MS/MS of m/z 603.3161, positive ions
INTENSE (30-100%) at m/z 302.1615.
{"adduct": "[2M+H]+", "formula": "C15H19N5O2", "precursor_ion": "C30H39N10O4+", "instrument": "Bruker timsTOF Pro 2", "collision_energy": "20 eV", "ccs": "249.4"}
